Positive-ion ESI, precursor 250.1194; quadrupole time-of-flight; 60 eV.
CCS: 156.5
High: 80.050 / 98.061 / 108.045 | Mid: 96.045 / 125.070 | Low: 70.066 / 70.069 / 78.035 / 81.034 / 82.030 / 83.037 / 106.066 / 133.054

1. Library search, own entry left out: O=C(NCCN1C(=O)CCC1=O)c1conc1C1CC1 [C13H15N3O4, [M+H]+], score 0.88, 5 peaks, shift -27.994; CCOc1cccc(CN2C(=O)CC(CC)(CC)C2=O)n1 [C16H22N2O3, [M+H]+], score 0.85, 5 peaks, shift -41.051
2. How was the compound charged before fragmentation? [M+H]+
3. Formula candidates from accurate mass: C9H16FN3O4 (-1.4 ppm), C12H15N3O3 (+3.1 ppm), C11H20ClNO3 (-4.2 ppm), C12H15F4N (-7.8 ppm); 9 CHNOPSFCl formulas within 10 ppm
4. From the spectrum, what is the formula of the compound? C12H15N3O3
5. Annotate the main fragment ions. 125.070 C6H9N2O+, 108.045 C6H6NO+, 98.061 C5H8NO+, 96.045 C5H6NO+, 80.050 C5H6N+
6. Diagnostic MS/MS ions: 70.066 = pyrrolinium (proline/pyrrolidine immonium)
7. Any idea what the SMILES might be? CN1CC(C(=O)NCc2ncccc2O)CC1=O
